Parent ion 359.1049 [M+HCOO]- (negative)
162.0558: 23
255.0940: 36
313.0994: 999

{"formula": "C17H15FN2O3", "precursor_ion": "C18H16FN2O5-", "fragments": "313.0994 C17H14FN2O3-; 255.0940 C15H12FN2O-", "smiles": "O=C(COc1cccc2c1CCNC2=O)Nc1ccc(F)cc1", "instrument": "Orbitrap ID-X", "collision_energy": "NCE 15%"}
